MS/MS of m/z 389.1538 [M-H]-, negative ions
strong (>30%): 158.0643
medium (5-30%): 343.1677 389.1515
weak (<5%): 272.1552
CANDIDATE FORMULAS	C18H28F2N2OS2 (-0.1 ppm), C20H26N2O4S (-0.6 ppm), C12H30N4O6S2 (+1.0 ppm); 117 CHNOPSFCl formulas within 10 ppm
FORMULA	C20H26N2O4S
GROUPS	amide; thioether; benzene ring
NAME	N-tert-butyl-3-[2-(2,3-dihydro-1,4-benzodioxin-6-yl)cyclopropanecarbonyl]-1,3-thiazolidine-4-carboxamide
SMILES	CC(C)(C)NC(=O)C1CSCN1C(=O)C1CC1c1ccc2c(c1)OCCO2
INSTRUMENT	Bruker timsTOF Pro 2
COLLISION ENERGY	20 eV
CCS	198.0
